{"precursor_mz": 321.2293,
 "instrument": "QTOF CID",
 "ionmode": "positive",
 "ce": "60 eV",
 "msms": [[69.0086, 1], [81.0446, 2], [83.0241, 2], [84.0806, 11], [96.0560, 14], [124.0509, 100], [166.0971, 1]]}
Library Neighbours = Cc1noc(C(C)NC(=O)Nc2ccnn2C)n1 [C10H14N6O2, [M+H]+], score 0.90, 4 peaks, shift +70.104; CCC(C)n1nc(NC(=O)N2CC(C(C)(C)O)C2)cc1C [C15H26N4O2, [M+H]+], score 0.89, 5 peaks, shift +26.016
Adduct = [M+H]+
Candidate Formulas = C17H28N4O2 (+2.5 ppm), C16H32O6 (+6.7 ppm), C14H32N4O2S (-8.0 ppm); 11 CHNOPSFCl formulas within 10 ppm
Formula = C17H28N4O2
Fragments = 124.0509 C5H6N3O+, 96.0560 C4H6N3+, 84.0806 C5H10N+
Diagnostic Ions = 84.0806 = tetrahydropyridinium (piperidine type)
Rdbe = 6
Smiles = Cc1cc(NC(=O)N2CCC(OC3CCC3)CC2)nn1C(C)C
